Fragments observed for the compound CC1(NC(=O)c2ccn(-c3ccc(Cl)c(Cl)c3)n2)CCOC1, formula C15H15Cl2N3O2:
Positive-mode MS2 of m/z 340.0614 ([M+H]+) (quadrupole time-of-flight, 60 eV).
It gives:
108.984 <0.026> <C6H2Cl+>
114.034 <0.045>
140.038 <0.036> <C9H4N2+>
141.045 <0.059> <C9H5N2+>
144.961 <0.070> <C6H3Cl2+>
147.995 <0.068>
149.003 <0.079>
175.006 <0.062> <C9H4ClN2+>
176.014 <1.000>
183.973 <0.058>
204.009 <0.034>
237.994 <0.027> <C10H6Cl2N3+>
238.979 <0.468> <C10H5Cl2N2O+>
Ion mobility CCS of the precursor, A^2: 179.8
